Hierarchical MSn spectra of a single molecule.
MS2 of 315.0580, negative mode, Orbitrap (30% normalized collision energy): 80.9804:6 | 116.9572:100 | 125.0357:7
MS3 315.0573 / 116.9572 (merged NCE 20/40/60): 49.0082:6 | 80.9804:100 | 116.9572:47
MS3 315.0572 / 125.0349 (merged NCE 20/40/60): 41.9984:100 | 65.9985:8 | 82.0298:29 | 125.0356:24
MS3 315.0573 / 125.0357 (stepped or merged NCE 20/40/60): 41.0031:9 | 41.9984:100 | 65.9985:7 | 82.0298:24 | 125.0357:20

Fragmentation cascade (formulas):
C13H16ClN2O3S-, minus C9H14N2O3 gives C4H2ClS-
Question: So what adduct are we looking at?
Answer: [M-H]-
Question: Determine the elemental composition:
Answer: C13H17ClN2O3S
Question: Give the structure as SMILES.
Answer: COC(=O)N1CCC(CNC(=O)c2ccc(Cl)s2)CC1
